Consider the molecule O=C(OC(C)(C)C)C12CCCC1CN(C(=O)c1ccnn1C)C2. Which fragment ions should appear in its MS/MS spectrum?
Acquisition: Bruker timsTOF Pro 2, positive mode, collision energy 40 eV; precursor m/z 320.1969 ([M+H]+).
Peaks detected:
strong (>30%): 109.0404 [C5H5N2O+] 264.1351 [C13H18N3O3+]
medium (5-30%): 93.0707 [C7H9+] 110.0971 [C7H12N+] 154.0868 [C8H12NO2+] 218.1295 [C12H16N3O+]
weak (<5%): 81.0709 [C6H9+] 91.0550 [C7H7+] 136.0762 [C8H10NO+]
